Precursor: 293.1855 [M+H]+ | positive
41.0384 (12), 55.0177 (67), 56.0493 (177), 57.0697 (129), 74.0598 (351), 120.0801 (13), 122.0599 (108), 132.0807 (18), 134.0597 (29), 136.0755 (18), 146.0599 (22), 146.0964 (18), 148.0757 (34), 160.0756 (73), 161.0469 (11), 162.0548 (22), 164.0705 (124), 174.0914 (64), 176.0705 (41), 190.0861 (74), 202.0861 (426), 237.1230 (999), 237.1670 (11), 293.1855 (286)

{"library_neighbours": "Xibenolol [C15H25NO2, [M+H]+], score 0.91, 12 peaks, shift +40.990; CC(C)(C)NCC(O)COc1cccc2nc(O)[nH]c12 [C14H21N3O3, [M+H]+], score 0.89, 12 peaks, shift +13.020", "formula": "C16H24N2O3", "precursor_ion": "C16H25N2O3+", "fragments": "237.1230 C12H17N2O3+; 202.0861 C12H12NO2+; 74.0598 C3H8NO+", "neutral_losses": "C4H8 (butene) to 237.1230", "class": "Quinolines and derivatives / Hydroquinolines", "smiles": "CC(C)(C)NCC(O)COc1cccc2c1CCC(=O)N2", "name": "Carteolol", "instrument": "Orbitrap ID-X", "collision_energy": "stepped or merged NCE 20/30/60"}
